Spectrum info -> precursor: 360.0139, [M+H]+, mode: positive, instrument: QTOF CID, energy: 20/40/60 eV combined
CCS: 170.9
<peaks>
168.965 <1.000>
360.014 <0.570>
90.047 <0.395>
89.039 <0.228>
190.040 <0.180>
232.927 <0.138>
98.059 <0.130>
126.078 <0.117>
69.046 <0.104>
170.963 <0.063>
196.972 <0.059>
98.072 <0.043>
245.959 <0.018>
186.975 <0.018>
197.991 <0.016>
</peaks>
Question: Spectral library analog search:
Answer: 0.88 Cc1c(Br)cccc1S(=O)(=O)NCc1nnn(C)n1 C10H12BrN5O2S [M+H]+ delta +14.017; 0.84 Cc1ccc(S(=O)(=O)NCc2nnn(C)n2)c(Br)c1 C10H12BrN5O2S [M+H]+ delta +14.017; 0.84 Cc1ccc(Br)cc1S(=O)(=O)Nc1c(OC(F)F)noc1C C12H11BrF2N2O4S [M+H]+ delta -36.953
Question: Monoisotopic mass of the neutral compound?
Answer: 359.0052
Question: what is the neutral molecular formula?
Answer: C11H14BrN5O2S
Question: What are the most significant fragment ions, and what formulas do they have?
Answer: 232.927 C7H6BrO2S+, 190.040 C4H8N5O2S+, 168.965 C7H6Br+, 90.047 C7H6+, 89.039 C7H5+
Question: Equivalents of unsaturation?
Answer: 7
Question: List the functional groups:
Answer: sulfonamide, benzene ring, aryl bromide
Question: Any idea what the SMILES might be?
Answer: Cc1ccc(Br)cc1S(=O)(=O)N(C)Cc1nnn(C)n1
